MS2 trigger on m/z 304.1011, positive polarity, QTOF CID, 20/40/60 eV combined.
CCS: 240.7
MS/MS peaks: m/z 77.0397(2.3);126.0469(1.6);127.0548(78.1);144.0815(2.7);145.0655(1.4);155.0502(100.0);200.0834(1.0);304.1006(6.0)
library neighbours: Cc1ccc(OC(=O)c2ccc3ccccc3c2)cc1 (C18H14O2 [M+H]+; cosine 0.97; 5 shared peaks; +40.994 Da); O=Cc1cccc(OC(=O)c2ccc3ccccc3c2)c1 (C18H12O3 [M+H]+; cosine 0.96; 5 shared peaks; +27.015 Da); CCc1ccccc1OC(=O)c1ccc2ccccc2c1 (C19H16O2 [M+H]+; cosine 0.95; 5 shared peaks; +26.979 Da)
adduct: [M+H]+
neutral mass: 303.0929
candidate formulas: C16H17NO3S (+3.0 ppm), C8H21N3O5S2 (+5.1 ppm), C14H14FN5S (-5.2 ppm), C10H20Cl2FN3O2 (+7.1 ppm); 45 CHNOPSFCl formulas within 10 ppm
formula: C16H17NO3S
diagnostic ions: 77.0397 = phenyl
smiles: CS(=O)(=O)C1CCN(C(=O)c2ccc3ccccc3c2)C1
name: 3-methanesulfonyl-1-(naphthalene-2-carbonyl)pyrrolidine
